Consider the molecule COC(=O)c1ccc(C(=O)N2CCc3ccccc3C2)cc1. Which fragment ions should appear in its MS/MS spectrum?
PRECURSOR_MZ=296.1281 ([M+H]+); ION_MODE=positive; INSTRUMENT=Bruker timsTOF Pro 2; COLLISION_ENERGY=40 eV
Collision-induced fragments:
75.0233 3 C6H3+
77.0388 3 C6H5+
91.0547 2 C7H7+
103.0182 17 C7H3O+
107.0495 3 C7H7O+
115.0545 4 C9H7+
117.0702 4 C9H9+
119.0131 2 C7H3O2+
120.0210 5 C7H4O2+
135.0444 41 C8H7O2+
142.0658 6 C10H8N+
163.0394 100 C9H7O3+
